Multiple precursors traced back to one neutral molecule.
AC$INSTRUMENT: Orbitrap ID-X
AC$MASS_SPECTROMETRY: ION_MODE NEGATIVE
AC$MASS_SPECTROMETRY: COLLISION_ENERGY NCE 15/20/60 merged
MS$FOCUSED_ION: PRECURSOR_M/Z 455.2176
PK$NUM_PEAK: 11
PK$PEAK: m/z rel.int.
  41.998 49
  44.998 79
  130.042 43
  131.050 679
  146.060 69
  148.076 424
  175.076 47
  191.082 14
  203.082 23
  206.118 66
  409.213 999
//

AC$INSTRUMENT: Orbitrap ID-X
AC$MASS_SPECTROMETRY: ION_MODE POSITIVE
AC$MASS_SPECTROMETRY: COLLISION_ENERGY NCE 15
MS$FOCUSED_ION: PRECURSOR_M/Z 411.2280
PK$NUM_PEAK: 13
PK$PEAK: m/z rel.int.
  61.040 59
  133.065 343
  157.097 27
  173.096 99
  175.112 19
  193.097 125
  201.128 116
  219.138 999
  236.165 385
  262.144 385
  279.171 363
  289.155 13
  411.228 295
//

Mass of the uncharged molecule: 410.2194 from 455.2176 as [M+HCOO]-; 410.2207 from 411.2280 as [M+H]+.
formula: C24H30N2O4
fragments: from the [M+H]+ precursor, 279.171 C15H23N2O3+, 262.144 C15H20NO3+, 236.165 C14H22NO2+, 219.138 C14H19O2+, 133.065 C9H9O+
smiles: CCOc1ccc(C2(CNC(=O)NC3CCc4c(O)cccc43)CCOCC2)cc1
